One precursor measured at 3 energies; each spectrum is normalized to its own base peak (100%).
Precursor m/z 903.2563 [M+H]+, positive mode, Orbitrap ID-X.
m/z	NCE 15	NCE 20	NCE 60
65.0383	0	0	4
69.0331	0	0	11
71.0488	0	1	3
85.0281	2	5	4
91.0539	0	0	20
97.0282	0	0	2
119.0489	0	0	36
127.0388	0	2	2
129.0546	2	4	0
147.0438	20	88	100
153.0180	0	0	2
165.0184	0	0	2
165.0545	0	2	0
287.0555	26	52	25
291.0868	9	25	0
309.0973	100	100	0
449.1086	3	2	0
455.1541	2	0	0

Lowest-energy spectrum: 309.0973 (C15H17O7+) on top. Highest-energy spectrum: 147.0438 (C9H7O2+) on top.
fragments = 309.0973 C15H17O7+; 291.0868 C15H15O6+; 287.0555 C15H11O6+; 147.0438 C9H7O2+; 119.0489 C8H7O+; 91.0539 C7H7+; 69.0331 C4H5O+
formula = C42H46O22
class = Flavonoids / Flavonoid glycosides
np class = Shikimates and Phenylpropanoids / Flavonoids / Flavonols
smiles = CC1OC(OC2C(Oc3c(-c4ccc(O)cc4)oc4cc(OC5OC(CO)C(O)C(O)C5OC(=O)C=Cc5ccc(O)cc5)cc(O)c4c3=O)OC(CO)C(O)C2O)C(O)C(O)C1O
reported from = Allium ursinum
